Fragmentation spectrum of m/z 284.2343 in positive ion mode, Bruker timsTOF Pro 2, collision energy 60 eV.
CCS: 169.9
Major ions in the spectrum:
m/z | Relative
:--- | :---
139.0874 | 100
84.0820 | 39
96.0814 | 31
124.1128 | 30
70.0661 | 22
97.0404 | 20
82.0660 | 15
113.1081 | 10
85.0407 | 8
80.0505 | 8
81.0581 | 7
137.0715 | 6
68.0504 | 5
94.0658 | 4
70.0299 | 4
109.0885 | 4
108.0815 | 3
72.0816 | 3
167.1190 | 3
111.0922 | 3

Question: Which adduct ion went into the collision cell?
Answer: [M+H]+
Question: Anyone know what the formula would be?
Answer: C15H29N3O2
Question: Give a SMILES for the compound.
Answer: COC(CNC(=O)N1CCC(N2CCCC2)C1)C(C)C
